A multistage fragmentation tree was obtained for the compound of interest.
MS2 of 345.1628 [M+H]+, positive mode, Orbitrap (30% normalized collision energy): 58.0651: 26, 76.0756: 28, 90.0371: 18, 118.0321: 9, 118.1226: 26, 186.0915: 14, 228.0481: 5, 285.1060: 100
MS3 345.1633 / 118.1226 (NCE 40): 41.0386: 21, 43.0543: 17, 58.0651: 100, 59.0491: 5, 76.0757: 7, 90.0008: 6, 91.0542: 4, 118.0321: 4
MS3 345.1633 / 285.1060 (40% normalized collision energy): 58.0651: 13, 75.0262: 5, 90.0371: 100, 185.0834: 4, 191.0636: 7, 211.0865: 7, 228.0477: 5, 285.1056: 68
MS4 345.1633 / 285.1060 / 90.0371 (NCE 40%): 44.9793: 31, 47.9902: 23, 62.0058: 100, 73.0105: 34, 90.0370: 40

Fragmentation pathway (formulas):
C19H25N2O2S+, minus C13H9NOS gives C6H16NO+
C19H25N2O2S+, minus C3H8O gives C16H17N2OS+, minus C13H9NO gives C3H8NS+
Q: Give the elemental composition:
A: C19H24N2O2S
Q: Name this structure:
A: 1-(4-phenoxyphenyl)-3-[3-(propan-2-yloxy)propyl]thiourea
Q: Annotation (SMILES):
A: CC(C)OCCCNC(=S)Nc1ccc(Oc2ccccc2)cc1
